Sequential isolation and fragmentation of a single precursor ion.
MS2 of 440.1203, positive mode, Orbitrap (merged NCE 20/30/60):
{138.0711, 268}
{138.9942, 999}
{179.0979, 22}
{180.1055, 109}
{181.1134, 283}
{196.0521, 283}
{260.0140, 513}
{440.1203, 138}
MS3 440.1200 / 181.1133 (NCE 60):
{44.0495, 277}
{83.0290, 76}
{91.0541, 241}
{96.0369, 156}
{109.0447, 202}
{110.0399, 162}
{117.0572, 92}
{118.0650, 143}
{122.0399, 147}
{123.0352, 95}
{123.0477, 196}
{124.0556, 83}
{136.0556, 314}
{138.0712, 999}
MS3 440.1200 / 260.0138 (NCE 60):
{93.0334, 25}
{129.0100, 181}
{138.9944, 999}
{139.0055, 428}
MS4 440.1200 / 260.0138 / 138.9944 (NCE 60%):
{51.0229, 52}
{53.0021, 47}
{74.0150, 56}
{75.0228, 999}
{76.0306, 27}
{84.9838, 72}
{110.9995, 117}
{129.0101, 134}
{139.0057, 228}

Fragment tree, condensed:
C20H24ClFN3O3S+, minus C10H10ClNO3S gives C10H14FN2+
Ion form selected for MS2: [M+H]+. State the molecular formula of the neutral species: C20H23ClFN3O3S. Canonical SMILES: O=C(NCCCS(=O)(=O)N1CCN(c2ccc(F)cc2)CC1)c1ccc(Cl)cc1.
